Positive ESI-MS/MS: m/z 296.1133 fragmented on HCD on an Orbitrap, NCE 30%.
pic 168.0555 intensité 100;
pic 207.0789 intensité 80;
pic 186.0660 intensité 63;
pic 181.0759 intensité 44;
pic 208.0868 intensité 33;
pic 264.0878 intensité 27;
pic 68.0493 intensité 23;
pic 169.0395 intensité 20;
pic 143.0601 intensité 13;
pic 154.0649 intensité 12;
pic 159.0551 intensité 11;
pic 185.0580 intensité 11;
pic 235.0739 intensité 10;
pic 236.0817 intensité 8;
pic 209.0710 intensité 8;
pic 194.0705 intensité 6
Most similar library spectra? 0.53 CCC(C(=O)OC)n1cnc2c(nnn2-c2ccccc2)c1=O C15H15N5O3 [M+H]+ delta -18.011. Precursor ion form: [M+H]+. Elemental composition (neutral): C15H13N5O2. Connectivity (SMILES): COCC#CCn1cnc2c(nnn2-c2ccccc2)c1=O.
